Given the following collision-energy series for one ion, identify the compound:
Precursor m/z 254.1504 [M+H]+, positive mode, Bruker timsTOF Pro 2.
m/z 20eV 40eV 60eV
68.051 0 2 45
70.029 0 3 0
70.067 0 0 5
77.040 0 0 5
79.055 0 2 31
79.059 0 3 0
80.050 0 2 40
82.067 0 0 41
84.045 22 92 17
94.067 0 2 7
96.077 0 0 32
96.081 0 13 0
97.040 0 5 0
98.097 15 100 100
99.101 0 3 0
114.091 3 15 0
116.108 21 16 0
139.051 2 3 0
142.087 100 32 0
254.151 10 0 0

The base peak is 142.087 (C7H12NO2+) when the collision energy is low and 98.097 (C6H12N+) when it is high.
fragments: 142.087 C7H12NO2+, 116.108 C6H14NO+, 114.091 C6H12NO+, 98.097 C6H12N+, 96.081 C6H10N+, 84.045 C4H6NO+, 82.067 C5H8N+, 80.050 C5H6N+
formula: C12H19N3O3
smiles: Cc1noc(C)c1NC(=O)N1CC(C)OC(C)C1
